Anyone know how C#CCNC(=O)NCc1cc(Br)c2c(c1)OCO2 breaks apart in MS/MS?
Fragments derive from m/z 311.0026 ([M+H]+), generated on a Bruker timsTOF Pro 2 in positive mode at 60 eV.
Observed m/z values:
73.0071 = 2 [C6H+] / 74.0157 = 11 [C6H2+] / 75.0237 = 56 [C6H3+] / 76.0311 = 69 [C6H4+] / 77.0385 = 31 [C6H5+] / 78.0469 = 100 [C6H6+] / 154.9498 = 60 [C6H4Br+] / 156.9486 = 78 / 158.9659 = 4 / 182.9440 = 26 [C7H4BrO+] / 212.9561 = 57 [C8H6BrO2+] / 214.9589 = 11 [C7H6BrNO2+]
